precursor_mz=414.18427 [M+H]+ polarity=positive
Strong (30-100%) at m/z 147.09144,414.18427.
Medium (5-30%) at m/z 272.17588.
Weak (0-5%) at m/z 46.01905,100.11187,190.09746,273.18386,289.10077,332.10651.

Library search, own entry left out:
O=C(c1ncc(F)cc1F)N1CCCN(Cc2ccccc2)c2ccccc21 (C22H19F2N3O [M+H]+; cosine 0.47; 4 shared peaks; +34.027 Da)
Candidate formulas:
C22H27N3O3S (-0.8 ppm), C20H21F2N7O (-1.4 ppm), C14H26ClF6N5 (-2.7 ppm); 58 CHNOPSFCl formulas within 5 ppm
State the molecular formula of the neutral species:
C22H27N3O3S
For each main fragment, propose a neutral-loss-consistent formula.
272.17588 C16H22N3O+; 190.09746 C10H12N3O+; 147.09144 C9H11N2+; 100.11187 C6H14N+
Degree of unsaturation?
11
SMILES:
O=C(Nc1ccc2c(c1)CCCN2S(=O)(=O)c1ccccc1)NC1CCCCC1
Which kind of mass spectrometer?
Orbitrap ID-X
Energy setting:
NCE 20%
